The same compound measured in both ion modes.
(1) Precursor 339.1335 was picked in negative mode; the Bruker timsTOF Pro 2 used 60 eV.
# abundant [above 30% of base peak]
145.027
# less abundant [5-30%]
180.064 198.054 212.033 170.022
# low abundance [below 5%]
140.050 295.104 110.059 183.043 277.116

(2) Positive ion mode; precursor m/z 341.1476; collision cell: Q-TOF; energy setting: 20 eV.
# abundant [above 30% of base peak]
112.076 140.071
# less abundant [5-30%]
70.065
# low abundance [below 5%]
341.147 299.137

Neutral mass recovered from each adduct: 340.1408 from 339.1335 as [M-H]-; 340.1403 from 341.1476 as [M+H]+.
State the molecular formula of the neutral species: C17H19F3N2O2. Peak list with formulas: from the [M+H]+ precursor, 140.071 C7H10NO2+, 112.076 C6H10NO+, 70.065 C4H8N+. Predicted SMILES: CC(=O)N1CCCC1C(=O)NC1(c2ccc(C(F)(F)F)cc2)CC1.
